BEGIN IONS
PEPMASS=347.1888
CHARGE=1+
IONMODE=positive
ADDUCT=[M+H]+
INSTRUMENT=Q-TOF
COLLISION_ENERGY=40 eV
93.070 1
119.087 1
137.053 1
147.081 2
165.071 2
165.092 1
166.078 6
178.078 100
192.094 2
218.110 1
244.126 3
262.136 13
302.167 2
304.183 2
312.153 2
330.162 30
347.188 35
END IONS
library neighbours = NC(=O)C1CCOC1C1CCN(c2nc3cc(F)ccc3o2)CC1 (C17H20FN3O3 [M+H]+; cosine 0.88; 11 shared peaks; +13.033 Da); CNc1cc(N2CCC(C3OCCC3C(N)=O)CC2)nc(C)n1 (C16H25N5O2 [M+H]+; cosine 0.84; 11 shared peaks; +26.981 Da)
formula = C18H23FN4O2
precursor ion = C18H24FN4O2+
fragments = 330.162 C18H21FN3O2+; 262.136 C14H17FN3O+; 178.078 C9H9FN3+
smiles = Cn1c(N2CCC(C3OCCC3C(N)=O)CC2)nc2c(F)cccc21
